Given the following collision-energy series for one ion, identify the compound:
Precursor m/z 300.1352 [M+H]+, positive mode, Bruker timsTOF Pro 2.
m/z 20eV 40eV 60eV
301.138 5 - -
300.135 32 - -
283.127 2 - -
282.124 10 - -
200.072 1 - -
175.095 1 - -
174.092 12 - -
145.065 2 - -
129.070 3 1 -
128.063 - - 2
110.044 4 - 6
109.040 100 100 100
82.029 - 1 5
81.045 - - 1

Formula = C16H17N3O3
Smiles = Cn1cc(C(=O)N2CC(C(=O)O)C(c3ccccc3)C2)cn1
